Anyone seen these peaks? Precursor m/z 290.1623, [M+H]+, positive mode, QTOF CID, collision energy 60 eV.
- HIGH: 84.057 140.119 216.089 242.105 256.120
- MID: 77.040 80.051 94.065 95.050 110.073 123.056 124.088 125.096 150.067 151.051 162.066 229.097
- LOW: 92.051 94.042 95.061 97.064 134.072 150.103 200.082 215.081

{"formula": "C14H19N5O2", "fragments": "256.120 C13H14N5O+, 242.105 C12H12N5O+, 216.089 C10H10N5O+", "name": "N-(3-tert-butyl-1H-pyrazol-5-yl)-5,6-dimethyl-3-oxo-2,3-dihydropyridazine-4-carboxamide", "smiles": "Cc1n[nH]c(=O)c(C(=O)Nc2cc(C(C)(C)C)n[nH]2)c1C"}
